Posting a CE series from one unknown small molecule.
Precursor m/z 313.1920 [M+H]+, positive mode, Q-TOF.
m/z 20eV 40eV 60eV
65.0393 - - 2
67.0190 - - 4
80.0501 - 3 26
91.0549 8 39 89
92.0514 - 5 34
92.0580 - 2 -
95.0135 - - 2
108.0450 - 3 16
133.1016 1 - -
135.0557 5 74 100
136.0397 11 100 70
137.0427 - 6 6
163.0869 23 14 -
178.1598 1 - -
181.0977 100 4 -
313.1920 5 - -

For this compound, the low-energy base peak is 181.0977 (C9H13N2O2+) and the high-energy base peak is 135.0557 (C7H7N2O+).
fragments: 181.0977 C9H13N2O2+, 163.0869 C9H11N2O+, 136.0397 C7H6NO2+, 135.0557 C7H7N2O+, 108.0450 C6H6NO+, 92.0514 C6H6N+, 91.0549 C7H7+, 80.0501 C5H6N+
formula: C19H24N2O2
smiles: CCC(Cc1ccccc1)N(CC)C(=O)c1c[nH]c(C)cc1=O
